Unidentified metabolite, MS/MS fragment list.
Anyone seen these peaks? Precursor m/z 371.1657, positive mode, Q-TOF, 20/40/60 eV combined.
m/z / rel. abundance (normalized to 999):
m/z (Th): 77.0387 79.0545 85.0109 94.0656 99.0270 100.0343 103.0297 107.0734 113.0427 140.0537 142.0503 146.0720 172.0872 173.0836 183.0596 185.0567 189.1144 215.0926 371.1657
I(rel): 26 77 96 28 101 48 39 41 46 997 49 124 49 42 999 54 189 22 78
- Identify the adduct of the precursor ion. [M+H]+
- So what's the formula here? C18H22N6OS
- Structure, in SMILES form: CC(C)c1csc(CNC(=O)N2CCN(c3ccc(C#N)cn3)CC2)n1
- Name: 4-(5-cyanopyridin-2-yl)-N-{[4-(propan-2-yl)-1,3-thiazol-2-yl]methyl}piperazine-1-carboxamide
